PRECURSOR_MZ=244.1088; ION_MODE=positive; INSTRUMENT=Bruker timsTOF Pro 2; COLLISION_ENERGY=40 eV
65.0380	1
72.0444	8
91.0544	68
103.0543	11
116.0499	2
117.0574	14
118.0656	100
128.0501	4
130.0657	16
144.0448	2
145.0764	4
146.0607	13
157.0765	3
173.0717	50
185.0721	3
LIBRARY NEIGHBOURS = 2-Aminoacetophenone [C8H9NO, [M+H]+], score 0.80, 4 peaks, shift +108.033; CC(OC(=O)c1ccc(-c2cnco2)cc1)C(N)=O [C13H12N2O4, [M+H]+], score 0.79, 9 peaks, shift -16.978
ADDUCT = [M+H]+
FORMULA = C13H13N3O2
FRAGMENTS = 173.0717 C10H9N2O+; 157.0765 C10H9N2+; 145.0764 C9H9N2+; 72.0444 C3H6NO+
SMILES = CNC(=O)Cn1cncc(-c2ccccc2)c1=O
NAME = N-methyl-2-(6-oxo-5-phenyl-1,6-dihydropyrimidin-1-yl)acetamide
